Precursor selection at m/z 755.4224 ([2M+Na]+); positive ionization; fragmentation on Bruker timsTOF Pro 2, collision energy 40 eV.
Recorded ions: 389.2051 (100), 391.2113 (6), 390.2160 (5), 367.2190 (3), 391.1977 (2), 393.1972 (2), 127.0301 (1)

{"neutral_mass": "366.2168", "formula": "C20H26N6O", "fragments": "389.2051 C20H26N6NaO+", "rdbe": "11", "smiles": "CNC(=O)CN1CCCN(c2nc(-c3cccnc3)nc3c2CCC3)CC1"}
